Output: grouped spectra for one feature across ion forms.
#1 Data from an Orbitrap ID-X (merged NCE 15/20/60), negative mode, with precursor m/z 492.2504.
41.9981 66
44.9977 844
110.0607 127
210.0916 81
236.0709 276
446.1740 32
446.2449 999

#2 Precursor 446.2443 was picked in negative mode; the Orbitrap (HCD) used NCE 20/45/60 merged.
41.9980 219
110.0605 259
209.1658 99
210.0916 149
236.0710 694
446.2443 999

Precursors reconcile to 447.2522 from 492.2504 as [M+HCOO]-; 447.2516 from 446.2443 as [M-H]-.
formula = C27H33N3O3
fragments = from the [M-H]- precursor, 236.0710 C15H10NO2-, 210.0916 C14H12NO-, 209.1658 C12H21N2O-, 110.0605 C6H8NO-, 41.9980 CNO-
smiles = CC1CCN(C(=O)C2CCN(C(=O)Nc3cccc(-c4ccc5c(c4)CCO5)c3)CC2)CC1
